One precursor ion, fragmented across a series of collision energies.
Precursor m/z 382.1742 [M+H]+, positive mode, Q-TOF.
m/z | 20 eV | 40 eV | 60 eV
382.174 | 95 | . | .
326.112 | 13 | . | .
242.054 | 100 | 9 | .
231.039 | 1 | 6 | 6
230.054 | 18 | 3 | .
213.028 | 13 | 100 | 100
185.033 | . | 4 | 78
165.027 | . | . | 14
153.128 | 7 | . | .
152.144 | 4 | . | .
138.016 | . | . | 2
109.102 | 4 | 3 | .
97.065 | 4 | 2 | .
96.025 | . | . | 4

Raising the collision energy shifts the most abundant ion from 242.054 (C10H7F3N3O+) to 213.028 (C9H4F3N2O+).
Q: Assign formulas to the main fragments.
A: 326.112 C15H15F3N3O2+, 242.054 C10H7F3N3O+, 230.054 C9H7F3N3O+, 213.028 C9H4F3N2O+, 185.033 C8H4F3N2+
Q: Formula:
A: C19H22F3N3O2
Q: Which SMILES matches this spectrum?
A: CC(C)C1N(C(=O)c2cccn3cc(C(F)(F)F)nc23)CC12CCOCC2
